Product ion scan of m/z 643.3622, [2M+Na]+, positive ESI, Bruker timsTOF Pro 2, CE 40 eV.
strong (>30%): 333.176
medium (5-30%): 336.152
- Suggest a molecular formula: C14H25F3N2O2
- What's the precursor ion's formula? C28H50F6N4NaO4+
- Best-matching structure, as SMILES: CC(C)(C)CC(NC(=O)N1CCC(CO)CC1)C(F)(F)F
- Give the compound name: 4-(hydroxymethyl)-N-(1,1,1-trifluoro-4,4-dimethylpentan-2-yl)piperidine-1-carboxamide
